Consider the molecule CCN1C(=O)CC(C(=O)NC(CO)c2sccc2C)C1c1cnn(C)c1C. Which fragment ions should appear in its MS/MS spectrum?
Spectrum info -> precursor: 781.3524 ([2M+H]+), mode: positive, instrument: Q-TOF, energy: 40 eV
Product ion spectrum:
234.124 100
141.038 29
208.145 29
206.093 16
391.180 15
251.151 13
Ion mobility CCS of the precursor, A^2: 277.3
